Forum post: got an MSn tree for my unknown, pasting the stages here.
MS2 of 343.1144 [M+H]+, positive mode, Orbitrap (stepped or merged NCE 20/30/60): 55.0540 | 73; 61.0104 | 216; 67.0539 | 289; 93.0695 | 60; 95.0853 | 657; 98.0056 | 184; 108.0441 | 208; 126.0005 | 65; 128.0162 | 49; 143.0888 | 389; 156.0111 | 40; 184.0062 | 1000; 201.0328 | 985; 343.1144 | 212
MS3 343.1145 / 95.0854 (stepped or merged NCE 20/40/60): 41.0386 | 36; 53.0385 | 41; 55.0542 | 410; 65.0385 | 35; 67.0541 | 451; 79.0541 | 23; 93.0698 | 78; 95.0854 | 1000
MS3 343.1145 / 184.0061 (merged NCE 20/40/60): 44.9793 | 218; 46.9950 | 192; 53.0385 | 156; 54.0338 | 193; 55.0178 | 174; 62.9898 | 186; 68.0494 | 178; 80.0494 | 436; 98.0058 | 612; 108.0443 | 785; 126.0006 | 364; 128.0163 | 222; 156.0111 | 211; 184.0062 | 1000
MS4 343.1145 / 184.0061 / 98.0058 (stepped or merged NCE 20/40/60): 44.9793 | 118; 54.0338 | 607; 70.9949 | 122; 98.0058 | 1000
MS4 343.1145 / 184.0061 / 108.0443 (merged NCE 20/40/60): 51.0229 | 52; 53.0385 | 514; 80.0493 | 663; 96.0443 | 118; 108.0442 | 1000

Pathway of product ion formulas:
C15H23N2O3S2+, minus C8H12N2O3S2 gives C7H11+
C15H23N2O3S2+, minus C8H17NS gives C7H6NO3S+, minus C3H2O3 gives C4H4NS+
C15H23N2O3S2+, minus C8H17NS gives C7H6NO3S+, minus CO2S gives C6H6NO+
- Molecular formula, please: C15H22N2O3S2
- Output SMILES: CSCC1CCC(NC(=O)c2ncccc2S(C)(=O)=O)CC1
